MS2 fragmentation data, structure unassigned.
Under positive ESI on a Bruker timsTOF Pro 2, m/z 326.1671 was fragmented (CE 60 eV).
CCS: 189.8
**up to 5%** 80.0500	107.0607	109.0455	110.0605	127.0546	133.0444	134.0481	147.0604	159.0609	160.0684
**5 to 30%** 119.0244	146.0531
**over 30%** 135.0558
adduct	[M+H]+
neutral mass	325.1590
precursor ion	C19H21FN3O+
fragments	147.0604 C10H8F+; 146.0531 C10H7F+; 135.0558 C7H7N2O+; 134.0481 C7H6N2O+; 127.0546 C10H7+; 119.0244 C6H3N2O+; 109.0455 C7H6F+
diagnostic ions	109.0455 = fluorobenzyl
formula	C19H20FN3O
rdbe	11
groups	urea; benzene ring; pyridine; aryl fluoride
smiles	Cc1cc(NC(=O)N2CCC(=Cc3cccc(F)c3)CC2)ccn1
